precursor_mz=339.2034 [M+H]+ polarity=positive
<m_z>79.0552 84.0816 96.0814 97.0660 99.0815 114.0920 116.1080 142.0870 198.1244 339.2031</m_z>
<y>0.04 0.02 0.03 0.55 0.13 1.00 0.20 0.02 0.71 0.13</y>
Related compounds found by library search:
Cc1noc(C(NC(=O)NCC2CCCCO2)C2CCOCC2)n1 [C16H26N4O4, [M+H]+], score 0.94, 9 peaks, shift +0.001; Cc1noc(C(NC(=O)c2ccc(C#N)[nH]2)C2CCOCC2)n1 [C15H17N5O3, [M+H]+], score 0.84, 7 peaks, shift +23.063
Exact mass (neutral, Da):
338.1954
Write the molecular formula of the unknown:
C16H26N4O4
Formula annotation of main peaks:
198.1244 C9H16N3O2+; 114.0920 C6H12NO+; 97.0660 C6H9O+
Structure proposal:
Cc1noc(C(NC(=O)NC(C)C2CCCO2)C2CCOCC2)n1
MS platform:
Bruker timsTOF Pro 2
Collision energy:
stepped 20/40/60 eV
Collision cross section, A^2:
180.7
